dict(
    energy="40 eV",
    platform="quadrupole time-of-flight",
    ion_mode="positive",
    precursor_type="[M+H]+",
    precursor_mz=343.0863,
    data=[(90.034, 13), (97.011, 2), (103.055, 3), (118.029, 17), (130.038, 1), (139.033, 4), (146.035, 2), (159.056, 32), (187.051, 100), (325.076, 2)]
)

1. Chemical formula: C16H14N4O3S
2. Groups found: amide; benzene ring; thiazole
3. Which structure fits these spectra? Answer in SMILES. Cc1nnc(-c2cccc(C(=O)Nc3nc4c(s3)COCC4)c2)o1
4. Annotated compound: 3-(5-methyl-1,3,4-oxadiazol-2-yl)-N-{4H,6H,7H-pyrano[4,3-d][1,3]thiazol-2-yl}benzamide
